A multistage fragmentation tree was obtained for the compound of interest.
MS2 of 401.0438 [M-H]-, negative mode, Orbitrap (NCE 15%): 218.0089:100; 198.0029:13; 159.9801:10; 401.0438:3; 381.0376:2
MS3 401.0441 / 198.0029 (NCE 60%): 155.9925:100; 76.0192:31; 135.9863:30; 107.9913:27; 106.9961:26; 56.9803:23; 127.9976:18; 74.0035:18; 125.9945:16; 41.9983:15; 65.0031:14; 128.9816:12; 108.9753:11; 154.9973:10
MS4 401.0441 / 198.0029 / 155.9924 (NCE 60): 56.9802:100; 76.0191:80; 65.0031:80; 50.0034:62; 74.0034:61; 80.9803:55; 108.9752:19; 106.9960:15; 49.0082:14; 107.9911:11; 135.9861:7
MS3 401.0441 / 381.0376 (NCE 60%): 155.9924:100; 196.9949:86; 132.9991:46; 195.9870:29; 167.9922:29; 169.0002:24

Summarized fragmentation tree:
C16H15F2N2O4S2-, minus C8H10FNO2S gives C8H5FNO2S-, minus C2H2O gives C6H3FNOS-
C16H15F2N2O4S2-, minus FH gives C16H14FN2O4S2-
{"formula": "C16H16F2N2O4S2", "class": "Benzenoids > Benzene and substituted derivatives > Benzenesulfonamides", "smiles": "O=C(N)COc1c(F)cc(SCCNS(=O)(=O)c2ccccc2)cc1F", "name": "PEPA"}
